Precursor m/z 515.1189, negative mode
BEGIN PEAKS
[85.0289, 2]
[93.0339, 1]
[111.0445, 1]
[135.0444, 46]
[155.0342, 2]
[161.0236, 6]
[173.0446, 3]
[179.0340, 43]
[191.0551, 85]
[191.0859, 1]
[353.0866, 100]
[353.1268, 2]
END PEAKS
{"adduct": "[M-H]-", "formula": "C25H24O12", "precursor_ion": "C25H23O12-", "fragments": "353.0866 C16H17O9-; 191.0551 C7H11O6-; 179.0340 C9H7O4-; 161.0236 C9H5O3-; 135.0444 C8H7O2-", "neutral_losses": "C9H6O3 (a caffeoyl unit) to 353.0866", "diagnostic_ions": "191.0551 = quinate, 179.0340 = caffeate", "rdbe": "14", "class": "Organic oxygen compounds > Organooxygen compounds > Alcohols and polyols", "np_class": "Shikimates and Phenylpropanoids > Phenylpropanoids (C6-C3)", "groups": "carboxylic acid, ester, phenol, alcohol, benzene ring", "name": "Dicaffeoylquinic acid", "smiles": "O=C(C=Cc1ccc(O)c(O)c1)OC1CC(O)(C(=O)O)CC(OC(=O)C=Cc2ccc(O)c(O)c2)C1O", "reported_from": "Ipomoea batatas, Solidago canadensis, Pyrus communis, among others", "instrument": "Orbitrap ID-X", "collision_energy": "stepped or merged NCE 15/20/30/60"}
